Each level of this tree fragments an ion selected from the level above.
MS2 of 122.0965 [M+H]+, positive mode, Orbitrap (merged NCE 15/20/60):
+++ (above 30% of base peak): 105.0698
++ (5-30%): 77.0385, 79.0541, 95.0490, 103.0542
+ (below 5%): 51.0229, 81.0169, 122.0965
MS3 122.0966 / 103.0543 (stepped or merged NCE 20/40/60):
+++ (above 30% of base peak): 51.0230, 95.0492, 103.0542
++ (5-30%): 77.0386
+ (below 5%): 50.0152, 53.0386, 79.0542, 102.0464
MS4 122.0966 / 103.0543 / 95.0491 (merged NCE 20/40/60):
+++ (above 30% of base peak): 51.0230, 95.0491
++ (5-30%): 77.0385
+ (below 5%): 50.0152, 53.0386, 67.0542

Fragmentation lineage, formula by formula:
C8H12N+, minus H5N gives C8H7+
FORMULA: C8H11N
NP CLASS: Alkaloids; Tyrosine alkaloids; Phenylethylamines
SMILES: c1cccc(CCN)c1
NAME: Phenethylamine
REPORTED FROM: Senegalia berlandieri, Homo sapiens, Desmodium triflorum and 9 more
